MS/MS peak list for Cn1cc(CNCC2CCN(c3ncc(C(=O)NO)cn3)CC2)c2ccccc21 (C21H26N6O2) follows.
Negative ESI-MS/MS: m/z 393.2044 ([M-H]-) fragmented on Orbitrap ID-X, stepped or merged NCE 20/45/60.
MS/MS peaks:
(41.998,34)
(57.993,464)
(130.066,24)
(393.203,999)
